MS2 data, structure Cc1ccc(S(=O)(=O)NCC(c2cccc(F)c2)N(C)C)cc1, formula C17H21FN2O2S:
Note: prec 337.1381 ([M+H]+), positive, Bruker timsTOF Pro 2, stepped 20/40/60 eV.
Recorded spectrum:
91.0545	100	C7H7+
337.1381	41	C17H22FN2O2S+
155.0167	31	C7H7O2S+
292.0805	30	C15H15FNO2S+
137.0639	11
136.0562	6	C8H7FN+
166.1031	5	C10H13FN+
109.0451	5	C7H6F+
65.0387	4
294.0787	2
152.0510	2
